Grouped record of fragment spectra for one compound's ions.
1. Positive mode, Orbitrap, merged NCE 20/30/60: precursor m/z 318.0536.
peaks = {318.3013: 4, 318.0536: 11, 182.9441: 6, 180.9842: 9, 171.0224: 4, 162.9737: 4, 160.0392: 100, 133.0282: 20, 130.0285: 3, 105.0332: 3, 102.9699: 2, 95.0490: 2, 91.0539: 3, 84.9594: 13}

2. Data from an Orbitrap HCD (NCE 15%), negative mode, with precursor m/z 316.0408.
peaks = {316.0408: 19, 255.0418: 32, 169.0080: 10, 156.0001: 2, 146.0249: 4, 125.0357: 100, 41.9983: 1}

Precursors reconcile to 317.0463 from 318.0536 as [M+H]+; 317.0481 from 316.0408 as [M-H]-.
- Formula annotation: C14H11N3O4S
- Peak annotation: from the [M+H]+ precursor, 171.0224 C6H7N2O2S+, 160.0392 C9H6NO2+, 133.0282 C8H5O2+, 105.0332 C7H5O+
- Structure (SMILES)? O=C1c2ccccc2C(=O)N1CSCc1cc(=O)[nH]c(=O)[nH]1
